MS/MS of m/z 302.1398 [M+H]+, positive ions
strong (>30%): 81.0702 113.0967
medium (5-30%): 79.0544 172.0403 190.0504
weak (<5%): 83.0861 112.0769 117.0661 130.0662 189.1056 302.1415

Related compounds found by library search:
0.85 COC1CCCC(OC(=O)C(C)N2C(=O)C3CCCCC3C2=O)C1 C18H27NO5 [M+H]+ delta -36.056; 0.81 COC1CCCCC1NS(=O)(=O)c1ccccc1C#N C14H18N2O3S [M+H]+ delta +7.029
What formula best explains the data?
C17H19NO4
Determine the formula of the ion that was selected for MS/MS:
C17H20NO4+
What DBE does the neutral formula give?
9
Compound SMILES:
COC1CCCCC1OC(=O)c1coc(-c2ccccc2)n1
Proper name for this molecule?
2-methoxycyclohexyl 2-phenyl-1,3-oxazole-4-carboxylate
Instrument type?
Bruker timsTOF Pro 2
Which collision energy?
20 eV
CCS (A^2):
163.5
